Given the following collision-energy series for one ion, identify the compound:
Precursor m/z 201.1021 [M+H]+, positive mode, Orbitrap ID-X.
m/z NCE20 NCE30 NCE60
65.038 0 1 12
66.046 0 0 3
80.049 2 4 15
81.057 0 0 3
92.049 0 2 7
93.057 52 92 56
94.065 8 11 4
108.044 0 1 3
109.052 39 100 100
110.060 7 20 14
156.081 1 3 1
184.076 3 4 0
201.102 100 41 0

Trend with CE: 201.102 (C12H13N2O+) dominant early, 109.052 (C6H7NO+) dominant late.
1. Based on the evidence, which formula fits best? C12H12N2O
2. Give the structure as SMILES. Oc1ccccc1NCc1ccccn1
